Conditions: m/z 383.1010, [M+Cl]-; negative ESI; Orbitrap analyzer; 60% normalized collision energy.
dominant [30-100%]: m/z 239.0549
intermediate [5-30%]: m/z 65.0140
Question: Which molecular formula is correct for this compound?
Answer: C16H15F3N6
Question: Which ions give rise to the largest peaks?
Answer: 239.0549 C10H6F3N4-
Question: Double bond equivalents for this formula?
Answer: 11
Question: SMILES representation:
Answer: Cc1c(CNc2cc(C(F)(F)F)nc(-c3cccnc3)n2)cnn1C
